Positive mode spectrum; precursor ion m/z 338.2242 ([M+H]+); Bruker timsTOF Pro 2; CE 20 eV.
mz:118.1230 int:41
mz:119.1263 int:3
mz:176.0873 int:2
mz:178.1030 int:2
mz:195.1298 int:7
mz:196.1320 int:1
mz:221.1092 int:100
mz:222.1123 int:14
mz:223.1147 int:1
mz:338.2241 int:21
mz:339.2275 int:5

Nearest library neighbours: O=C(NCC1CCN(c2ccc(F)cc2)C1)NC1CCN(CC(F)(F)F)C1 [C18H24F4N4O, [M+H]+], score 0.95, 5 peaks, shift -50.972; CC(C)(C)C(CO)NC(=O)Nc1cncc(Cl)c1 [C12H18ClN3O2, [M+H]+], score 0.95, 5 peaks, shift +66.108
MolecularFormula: C18H28FN3O2
Name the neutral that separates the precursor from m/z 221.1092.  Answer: C6H15NO
RDB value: 6
Deduced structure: CC(C)CC(CO)NC(=O)NCC1CCN(c2ccc(F)cc2)C1
